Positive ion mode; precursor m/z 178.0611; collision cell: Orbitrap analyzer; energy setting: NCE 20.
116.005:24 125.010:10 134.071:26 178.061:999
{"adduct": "[M+H]+", "neutral_mass": "177.0538", "candidate_formulas": "C8H7N3O2 (0.0 ppm)", "formula": "C8H7N3O2", "smiles": "Cc1nc2ncccn2c1C(=O)O", "name": "2-methylimidazo[1,2-a]pyrimidine-3-carboxylic acid"}
